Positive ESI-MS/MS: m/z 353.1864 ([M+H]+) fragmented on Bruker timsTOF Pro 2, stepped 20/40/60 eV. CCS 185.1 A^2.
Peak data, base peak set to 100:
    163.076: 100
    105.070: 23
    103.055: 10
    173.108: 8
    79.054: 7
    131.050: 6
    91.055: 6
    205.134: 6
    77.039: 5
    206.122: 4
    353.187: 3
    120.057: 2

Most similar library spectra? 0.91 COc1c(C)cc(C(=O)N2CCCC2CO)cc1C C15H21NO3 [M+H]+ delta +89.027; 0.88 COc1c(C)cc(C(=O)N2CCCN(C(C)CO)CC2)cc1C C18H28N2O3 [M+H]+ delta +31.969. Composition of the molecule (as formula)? C21H24N2O3. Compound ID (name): 1-(4-methoxy-3,5-dimethylbenzoyl)-7-phenyl-1,4-diazepan-5-one. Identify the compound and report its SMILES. COc1c(C)cc(C(=O)N2CCNC(=O)CC2c2ccccc2)cc1C.
